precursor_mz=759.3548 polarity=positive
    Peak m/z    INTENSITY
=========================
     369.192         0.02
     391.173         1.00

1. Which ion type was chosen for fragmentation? [2M+Na]+
2. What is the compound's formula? C18H23F3N4O
3. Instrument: Bruker timsTOF Pro 2
4. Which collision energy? 20 eV
5. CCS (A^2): 261.1
